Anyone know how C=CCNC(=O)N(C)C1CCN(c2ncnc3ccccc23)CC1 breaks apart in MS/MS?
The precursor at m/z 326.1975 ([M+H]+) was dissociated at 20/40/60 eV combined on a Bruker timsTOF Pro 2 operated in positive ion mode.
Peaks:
| m/z | rel. int. |
|---|---|
| 158.072 | 999 |
| 326.198 | 779 |
| 243.161 | 323 |
| 212.119 | 282 |
| 131.061 | 210 |
| 129.045 | 116 |
| 148.076 | 88 |
| 146.072 | 72 |
| 157.064 | 66 |
| 84.081 | 52 |
| 120.081 | 48 |
| 184.088 | 46 |
CCS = 178.2
